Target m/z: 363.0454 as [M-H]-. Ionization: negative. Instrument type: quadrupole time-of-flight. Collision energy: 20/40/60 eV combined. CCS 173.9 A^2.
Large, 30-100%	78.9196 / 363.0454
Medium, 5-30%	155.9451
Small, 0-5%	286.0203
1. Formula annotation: C15H17BrN4O2
2. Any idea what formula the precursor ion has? C15H16BrN4O2-
3. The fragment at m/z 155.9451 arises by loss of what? C10H13N3O2
4. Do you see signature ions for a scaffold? 78.9196 = bromide
5. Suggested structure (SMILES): Cn1nccc1C1OCCC1CNC(=O)c1ccncc1Br
